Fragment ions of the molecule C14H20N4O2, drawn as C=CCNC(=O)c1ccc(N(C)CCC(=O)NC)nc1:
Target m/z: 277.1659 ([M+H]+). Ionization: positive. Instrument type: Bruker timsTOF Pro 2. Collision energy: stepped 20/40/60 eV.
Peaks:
78.0338	7
80.0496	5
86.0600	9
107.0604	3
119.0608	8
120.0683	12
135.0557	8
137.0717	3
146.0712	4
147.0558	5
149.0719	8
175.0762	5
192.1135	20
204.1138	100
246.1244	54
277.1667	11
CCS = 170.0
